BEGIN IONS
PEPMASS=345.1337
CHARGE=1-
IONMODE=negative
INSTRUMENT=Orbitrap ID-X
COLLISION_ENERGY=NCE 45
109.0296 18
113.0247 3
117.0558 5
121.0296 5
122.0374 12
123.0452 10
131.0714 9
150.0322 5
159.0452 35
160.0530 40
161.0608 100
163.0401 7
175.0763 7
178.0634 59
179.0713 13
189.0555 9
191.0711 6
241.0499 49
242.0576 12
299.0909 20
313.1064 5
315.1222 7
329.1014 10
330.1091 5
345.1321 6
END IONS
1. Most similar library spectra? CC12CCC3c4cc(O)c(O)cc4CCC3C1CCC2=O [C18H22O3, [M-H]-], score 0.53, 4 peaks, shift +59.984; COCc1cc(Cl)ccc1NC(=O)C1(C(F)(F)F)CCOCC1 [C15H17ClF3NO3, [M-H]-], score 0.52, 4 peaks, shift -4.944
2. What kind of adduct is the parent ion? [M-H]-
3. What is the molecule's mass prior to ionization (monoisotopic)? 346.1416
4. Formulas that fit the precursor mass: C14H22F4O5 (+1.8 ppm), C19H22O6 (-1.9 ppm), C17H22ClF3N2 (-4.0 ppm), C10H16F2N10O2 (-4.6 ppm); 36 CHNOPSFCl formulas within 5 ppm
5. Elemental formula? C19H22O6
6. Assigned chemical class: Furanoid lignans / Tetrahydrofuran lignans
7. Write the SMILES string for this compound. COc1cc(CC2COC(c3ccc(O)c(O)c3)C2CO)ccc1O
8. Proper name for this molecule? Taxiresinol
9. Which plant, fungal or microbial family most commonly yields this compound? Taxaceae
